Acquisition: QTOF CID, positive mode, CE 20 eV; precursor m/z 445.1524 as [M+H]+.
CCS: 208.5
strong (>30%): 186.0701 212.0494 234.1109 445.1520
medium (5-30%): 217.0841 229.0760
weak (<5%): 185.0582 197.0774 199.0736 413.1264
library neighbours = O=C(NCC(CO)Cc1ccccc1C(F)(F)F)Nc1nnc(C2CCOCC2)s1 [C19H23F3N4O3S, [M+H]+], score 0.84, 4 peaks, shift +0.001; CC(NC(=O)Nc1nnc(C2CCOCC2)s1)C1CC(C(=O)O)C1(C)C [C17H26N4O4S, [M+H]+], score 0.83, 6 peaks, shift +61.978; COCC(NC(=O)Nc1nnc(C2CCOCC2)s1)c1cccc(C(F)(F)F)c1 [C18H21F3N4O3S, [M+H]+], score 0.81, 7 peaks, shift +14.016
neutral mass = 444.1443
candidate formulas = C19H23F3N4O3S (+1.9 ppm), C17H34ClN2O3PS2 (+3.2 ppm), C21H24ClF3N2O3 (+5.3 ppm), C10H27Cl2FN8O6 (+8.2 ppm), C12H29N8O4PS2 (-8.9 ppm); 256 CHNOPSFCl formulas within 10 ppm
formula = C19H23F3N4O3S
fragments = 234.1109 C11H15F3NO+, 217.0841 C11H12F3O+, 186.0701 C7H12N3OS+
rdbe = 9
smiles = COCCC(NC(=O)Nc1nnc(C2CCOCC2)s1)c1cccc(C(F)(F)F)c1
